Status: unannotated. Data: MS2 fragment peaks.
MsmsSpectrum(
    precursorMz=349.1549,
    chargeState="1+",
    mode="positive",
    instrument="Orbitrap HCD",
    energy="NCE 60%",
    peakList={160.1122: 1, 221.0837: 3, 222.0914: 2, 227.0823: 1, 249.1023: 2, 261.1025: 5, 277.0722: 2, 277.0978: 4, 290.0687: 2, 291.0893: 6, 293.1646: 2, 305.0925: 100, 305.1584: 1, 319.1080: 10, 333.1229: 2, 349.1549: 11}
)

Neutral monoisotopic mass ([M+H]+): 349.1549 - 1.0073 = 348.1476 Da
Formula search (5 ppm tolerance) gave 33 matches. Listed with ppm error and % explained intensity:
C12H22FN6O3P +0.3 ppm, 94%
C21H20N2O3 +0.7 ppm, 97%
C13H21F5N2O3 +1.1 ppm, 96%
C11H18F2N8O3 +1.8 ppm, 96%
Parsimony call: C21H20N2O3 (+0.7 ppm, RDBE 13) beats C13H21F5N2O3, which covers the fragments equally but needs more heteroatom kinds.
Main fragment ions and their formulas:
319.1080 C19H15N2O3+, loss of C2H6
305.0925 C18H13N2O3+, loss of C3H8
277.0978 C17H13N2O2+, loss of C4H8O
261.1025 C17H13N2O+, loss of C4H8O2
With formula C21H20N2O3, the structure that explains the spectrum is CCN(CC)c1ccc2cc(-c3nc4cc(C)ccc4o3)c(=O)oc2c1.
